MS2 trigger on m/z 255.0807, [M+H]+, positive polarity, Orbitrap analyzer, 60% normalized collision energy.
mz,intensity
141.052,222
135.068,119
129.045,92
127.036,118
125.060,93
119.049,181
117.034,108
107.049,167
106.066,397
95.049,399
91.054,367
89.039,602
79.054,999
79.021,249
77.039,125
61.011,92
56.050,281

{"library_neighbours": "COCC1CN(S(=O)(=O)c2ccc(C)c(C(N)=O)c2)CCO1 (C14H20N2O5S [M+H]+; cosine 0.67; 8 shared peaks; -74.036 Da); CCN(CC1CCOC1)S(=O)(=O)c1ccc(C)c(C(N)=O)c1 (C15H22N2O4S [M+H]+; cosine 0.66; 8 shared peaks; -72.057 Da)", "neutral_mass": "254.0725", "candidate_formulas": "C11H11F5O (+1.6 ppm), C9H19O4PS (-2.9 ppm), C11H14N2O3S (+3.6 ppm), C7H13F2N4O2P (-3.9 ppm); 13 CHNOPSFCl formulas within 5 ppm", "formula": "C11H14N2O3S", "fragments": "106.066 C7H8N+, 91.054 C7H7+, 89.039 C7H5+", "smiles": "Cc1ccc(S(=O)(=O)NC2CC2)cc1C(N)=O"}
